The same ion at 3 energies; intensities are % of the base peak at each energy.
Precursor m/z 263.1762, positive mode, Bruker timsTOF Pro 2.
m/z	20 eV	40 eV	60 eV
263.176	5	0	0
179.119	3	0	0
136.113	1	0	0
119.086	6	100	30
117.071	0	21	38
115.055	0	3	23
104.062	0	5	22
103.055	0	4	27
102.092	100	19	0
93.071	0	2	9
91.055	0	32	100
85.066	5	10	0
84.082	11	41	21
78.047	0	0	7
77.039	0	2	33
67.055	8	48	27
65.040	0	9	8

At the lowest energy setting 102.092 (C5H12NO+) is the base peak; at the highest, 91.055 (C7H7+) is.
ADDUCT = [M+H]+
FRAGMENTS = 119.086 C9H11+, 117.071 C9H9+, 115.055 C9H7+, 104.062 C8H8+, 103.055 C8H7+, 102.092 C5H12NO+, 91.055 C7H7+, 84.082 C5H10N+
FORMULA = C15H22N2O2
SMILES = Cc1ccccc1CCNC(=O)NC1(CO)CCC1
